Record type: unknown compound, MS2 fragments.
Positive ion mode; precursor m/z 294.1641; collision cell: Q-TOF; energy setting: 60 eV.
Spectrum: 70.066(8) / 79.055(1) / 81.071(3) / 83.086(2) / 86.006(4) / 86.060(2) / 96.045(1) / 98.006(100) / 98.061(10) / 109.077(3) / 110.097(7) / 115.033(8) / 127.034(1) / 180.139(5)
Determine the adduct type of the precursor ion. [M+H]+. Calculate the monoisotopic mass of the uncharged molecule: 293.1562. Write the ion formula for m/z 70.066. C4H8N+. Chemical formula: C15H23N3OS. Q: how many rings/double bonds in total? 6. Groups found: amide, tertiary amine, pyrrolidine, thiazole. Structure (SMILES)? O=C(NCc1nccs1)C1CCN(C2CCCCC2)C1. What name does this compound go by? 1-cyclohexyl-N-[(1,3-thiazol-2-yl)methyl]pyrrolidine-3-carboxamide.
